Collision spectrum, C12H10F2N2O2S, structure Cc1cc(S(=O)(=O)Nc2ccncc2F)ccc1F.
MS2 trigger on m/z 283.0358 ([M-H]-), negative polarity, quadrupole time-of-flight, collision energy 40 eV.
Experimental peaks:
mz	intensity (%)
65.014	2.5
110.029	72.6
111.037	100.0
125.041	7.1
198.060	7.0
199.068	28.8
219.074	7.8
283.036	18.6
Collision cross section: 157.9
